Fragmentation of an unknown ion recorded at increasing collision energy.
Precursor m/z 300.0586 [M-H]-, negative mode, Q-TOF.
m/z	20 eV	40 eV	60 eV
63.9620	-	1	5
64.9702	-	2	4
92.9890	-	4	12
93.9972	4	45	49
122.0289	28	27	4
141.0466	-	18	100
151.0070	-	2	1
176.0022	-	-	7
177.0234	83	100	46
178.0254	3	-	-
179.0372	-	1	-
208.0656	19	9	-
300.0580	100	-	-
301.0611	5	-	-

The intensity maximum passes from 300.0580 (C12H15ClN3O2S-) at low energy to 141.0466 (C9H5N2-) at high energy.
Fragments: 208.0656 C10H11ClN3-, 177.0234 C9H6ClN2-, 141.0466 C9H5N2-, 122.0289 C3H8NO2S-, 93.9972 CH4NO2S-, 92.9890 CH3NO2S-
Formula: C12H16ClN3O2S
Smiles: CCS(=O)(=O)N(C)C(C)c1nc2cc(Cl)ccc2[nH]1
